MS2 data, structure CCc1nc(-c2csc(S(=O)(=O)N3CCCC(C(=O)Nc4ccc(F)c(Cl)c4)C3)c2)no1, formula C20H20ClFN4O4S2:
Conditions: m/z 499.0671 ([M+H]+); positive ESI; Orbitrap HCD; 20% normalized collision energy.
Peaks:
272.016 (51), 274.101 (74), 290.097 (21), 319.032 (46), 326.063 (999, C13H16N3O3S2+), 354.058 (927, C14H16N3O4S2+), 372.068 (65), 499.067 (43, C20H21ClFN4O4S2+)
